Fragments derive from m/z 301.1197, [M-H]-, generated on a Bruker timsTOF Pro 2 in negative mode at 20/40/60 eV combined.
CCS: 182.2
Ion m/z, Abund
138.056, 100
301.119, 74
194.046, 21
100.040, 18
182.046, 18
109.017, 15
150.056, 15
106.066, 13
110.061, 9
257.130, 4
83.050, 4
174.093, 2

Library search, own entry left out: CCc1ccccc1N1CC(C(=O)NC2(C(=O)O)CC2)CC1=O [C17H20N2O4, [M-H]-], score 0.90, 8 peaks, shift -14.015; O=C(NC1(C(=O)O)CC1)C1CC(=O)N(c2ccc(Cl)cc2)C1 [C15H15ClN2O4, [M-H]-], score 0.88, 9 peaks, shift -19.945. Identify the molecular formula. C16H18N2O4. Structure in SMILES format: Cc1ccc(N2CC(C(=O)NC3(C(=O)O)CC3)CC2=O)cc1. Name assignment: 1-[1-(4-methylphenyl)-5-oxopyrrolidine-3-amido]cyclopropane-1-carboxylic acid.
